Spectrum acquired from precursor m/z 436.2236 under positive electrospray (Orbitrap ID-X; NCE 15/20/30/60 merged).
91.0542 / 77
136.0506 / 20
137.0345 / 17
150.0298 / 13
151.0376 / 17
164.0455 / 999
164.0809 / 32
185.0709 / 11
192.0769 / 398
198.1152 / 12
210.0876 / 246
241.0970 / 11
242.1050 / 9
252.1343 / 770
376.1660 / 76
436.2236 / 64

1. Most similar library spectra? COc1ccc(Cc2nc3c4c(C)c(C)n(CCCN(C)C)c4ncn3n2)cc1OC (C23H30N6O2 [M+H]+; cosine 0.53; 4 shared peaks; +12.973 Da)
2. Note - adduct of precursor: [M+H]+
3. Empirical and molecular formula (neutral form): C25H29N3O4
4. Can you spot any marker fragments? 91.0542 = benzyl/tropylium
5. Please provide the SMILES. O(CCCN1CC2=C(C1=O)C(c1ccc(OCc3ccccc3)cc1)NC(=O)N2)C(C)C
